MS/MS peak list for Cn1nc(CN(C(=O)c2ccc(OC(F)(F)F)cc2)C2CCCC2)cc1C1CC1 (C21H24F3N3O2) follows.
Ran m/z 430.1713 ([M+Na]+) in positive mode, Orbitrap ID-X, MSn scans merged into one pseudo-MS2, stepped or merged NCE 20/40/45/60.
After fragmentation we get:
(53.0386 35);(94.0648 59);(97.0106 108);
(430.1706 1000)
